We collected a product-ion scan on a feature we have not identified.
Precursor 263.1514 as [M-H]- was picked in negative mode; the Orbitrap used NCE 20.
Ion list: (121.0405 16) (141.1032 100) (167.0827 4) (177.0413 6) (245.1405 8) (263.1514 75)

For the [M-H]- case the neutral comes to 263.1514 + 1.0073 = 264.1587 Da.
Filtering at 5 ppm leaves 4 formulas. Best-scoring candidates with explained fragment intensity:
C13H20N4O2 +0.2 ppm, 100%
C13H28OS2 +2.0 ppm, 10%
C10H21FN4O3 -4.1 ppm, 81%
The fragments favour C13H20N4O2 (+0.2 ppm; RDBE 6).
Consistent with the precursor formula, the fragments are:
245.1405 C13H17N4O-, loss of water (H2O)
177.0413 C7H5N4O2-, loss of C6H14
167.0827 C8H11N2O2-, loss of C5H8N2
141.1032 C7H13N2O-, loss of C6H6N2O
121.0405 C6H5N2O-, loss of C7H14N2O
Annotation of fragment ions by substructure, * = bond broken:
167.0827 *C(=O)NC1(C(N)=O)CCCCC1
141.1032 *NC1(C(N)=O)CCCCC1
121.0405 *C(=O)Cc1cnn(C)c1
Structure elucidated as n1cc(CC(=O)NC2(C(N)=O)CCCCC2)cn1C; its formula is C13H20N4O2.
